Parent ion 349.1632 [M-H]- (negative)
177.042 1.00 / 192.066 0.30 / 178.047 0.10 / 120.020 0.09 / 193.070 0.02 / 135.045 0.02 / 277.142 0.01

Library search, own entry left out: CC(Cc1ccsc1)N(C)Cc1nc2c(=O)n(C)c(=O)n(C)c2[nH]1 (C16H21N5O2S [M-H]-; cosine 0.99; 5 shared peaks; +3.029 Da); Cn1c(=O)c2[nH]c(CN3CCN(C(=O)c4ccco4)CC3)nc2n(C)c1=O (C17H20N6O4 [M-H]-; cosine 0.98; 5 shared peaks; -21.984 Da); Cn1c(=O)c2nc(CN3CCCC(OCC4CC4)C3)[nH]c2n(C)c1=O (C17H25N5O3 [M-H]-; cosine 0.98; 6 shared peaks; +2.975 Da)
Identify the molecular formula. C15H22N6O4
What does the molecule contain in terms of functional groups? tertiary amine, carbamate, piperazine, imidazole, pyrimidine
Which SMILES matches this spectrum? CCOC(=O)N1CCN(Cc2nc3c([nH]2)c(=O)n(C)c(=O)n3C)CC1
MS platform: Bruker timsTOF Pro 2
CE: 60 eV
CCS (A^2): 190.7
